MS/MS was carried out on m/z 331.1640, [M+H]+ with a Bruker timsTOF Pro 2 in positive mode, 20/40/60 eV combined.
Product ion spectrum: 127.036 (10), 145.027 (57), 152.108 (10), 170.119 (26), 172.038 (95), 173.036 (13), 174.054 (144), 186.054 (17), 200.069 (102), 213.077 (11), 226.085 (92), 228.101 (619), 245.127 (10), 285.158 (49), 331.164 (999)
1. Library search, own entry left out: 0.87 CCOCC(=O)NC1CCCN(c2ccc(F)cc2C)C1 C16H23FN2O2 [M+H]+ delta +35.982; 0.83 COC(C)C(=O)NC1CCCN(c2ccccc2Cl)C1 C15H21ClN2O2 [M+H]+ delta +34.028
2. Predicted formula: C16H21F3N2O2
3. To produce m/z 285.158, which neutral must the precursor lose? CH2O2
4. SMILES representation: CC(C)(O)C(=O)NC1CCN(c2cccc(C(F)(F)F)c2)CC1
5. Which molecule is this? 2-hydroxy-2-methyl-N-{1-[3-(trifluoromethyl)phenyl]piperidin-4-yl}propanamide
